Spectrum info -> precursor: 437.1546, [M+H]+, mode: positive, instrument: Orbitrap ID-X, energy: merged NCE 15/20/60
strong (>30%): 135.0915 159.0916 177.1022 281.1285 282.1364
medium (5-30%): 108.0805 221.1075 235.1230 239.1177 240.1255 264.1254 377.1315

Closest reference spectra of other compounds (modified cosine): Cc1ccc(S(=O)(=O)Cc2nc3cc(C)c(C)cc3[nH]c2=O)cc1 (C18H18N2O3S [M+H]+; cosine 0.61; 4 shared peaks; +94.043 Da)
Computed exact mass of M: 436.1457
From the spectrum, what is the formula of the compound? C24H24N2O4S
Annotate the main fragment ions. 282.1364 C17H18N2O2+, 177.1022 C10H13N2O+, 135.0915 C8H11N2+
Assigned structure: CC(=O)Nc1ccc(C)cc1N(CC(=O)c1ccccc1)S(=O)(=O)c1ccc(C)cc1
